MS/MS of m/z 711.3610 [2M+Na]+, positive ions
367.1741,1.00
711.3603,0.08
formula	C18H24N4O3
precursor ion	C36H48N8NaO6+
instrument	Bruker timsTOF Pro 2
collision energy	20 eV
ccs	260.0
